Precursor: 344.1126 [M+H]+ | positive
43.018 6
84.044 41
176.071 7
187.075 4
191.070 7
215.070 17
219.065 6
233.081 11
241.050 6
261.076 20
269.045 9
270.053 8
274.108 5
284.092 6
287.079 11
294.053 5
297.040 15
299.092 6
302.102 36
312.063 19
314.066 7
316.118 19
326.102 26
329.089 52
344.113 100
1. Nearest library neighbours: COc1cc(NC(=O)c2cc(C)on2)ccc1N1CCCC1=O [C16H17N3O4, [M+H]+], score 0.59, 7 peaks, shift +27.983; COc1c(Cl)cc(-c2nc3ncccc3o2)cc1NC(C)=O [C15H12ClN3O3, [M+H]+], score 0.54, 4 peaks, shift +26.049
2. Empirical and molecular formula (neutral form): C18H17NO6
3. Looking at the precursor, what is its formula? C18H18NO6+
4. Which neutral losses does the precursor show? CH3 (a methyl radical) to 329.089
5. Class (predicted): Benzenoids / Benzene and substituted derivatives
6. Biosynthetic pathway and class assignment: Polyketides > Aromatic polyketides > Usnic acid and derivatives
7. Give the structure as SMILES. CC(=O)c1c(O)c(C)c(O)c2c1OC1=CC(=O)C(=C(C)N)C(=O)C12C
8. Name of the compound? Usenamine A
9. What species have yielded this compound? Dolichousnea longissima
10. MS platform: Orbitrap ID-X, MSn scans merged into one pseudo-MS2
11. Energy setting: merged NCE 20/30/40/60
